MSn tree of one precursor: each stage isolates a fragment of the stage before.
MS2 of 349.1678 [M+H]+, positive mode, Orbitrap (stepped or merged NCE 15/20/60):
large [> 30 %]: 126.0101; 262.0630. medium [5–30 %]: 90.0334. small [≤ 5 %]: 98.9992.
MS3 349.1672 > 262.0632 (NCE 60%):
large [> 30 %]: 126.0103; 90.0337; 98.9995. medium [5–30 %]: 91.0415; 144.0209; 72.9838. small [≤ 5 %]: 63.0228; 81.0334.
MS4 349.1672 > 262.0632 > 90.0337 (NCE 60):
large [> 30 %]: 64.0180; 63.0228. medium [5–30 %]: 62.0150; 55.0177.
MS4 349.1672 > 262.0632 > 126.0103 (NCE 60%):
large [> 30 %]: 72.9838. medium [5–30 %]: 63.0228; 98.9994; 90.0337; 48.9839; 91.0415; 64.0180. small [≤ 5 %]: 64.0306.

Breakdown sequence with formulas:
C19H26ClN2O2+ -(C5H13N)-> C14H13ClNO2+ -(C8H9ClO2)-> C6H4N+
C19H26ClN2O2+ -(C5H13N)-> C14H13ClNO2+ -(C8H8O2)-> C6H5ClN+
State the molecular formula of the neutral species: C19H25ClN2O2. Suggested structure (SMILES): CCCCCNCc1ccc(OCc2ccc(Cl)nc2)c(OC)c1.
